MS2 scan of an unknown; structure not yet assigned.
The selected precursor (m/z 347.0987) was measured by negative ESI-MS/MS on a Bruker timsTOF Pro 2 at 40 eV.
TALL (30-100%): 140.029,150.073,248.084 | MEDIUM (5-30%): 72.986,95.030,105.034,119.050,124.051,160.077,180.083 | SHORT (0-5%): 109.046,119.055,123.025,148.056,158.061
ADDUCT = [M-H]-
FORMULA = C16H17FN4O2S
GROUPS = urea; benzene ring; morpholine; aryl fluoride
SMILES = O=C(Nc1nnc(C2CC2)s1)N1CCOC(c2ccc(F)cc2)C1
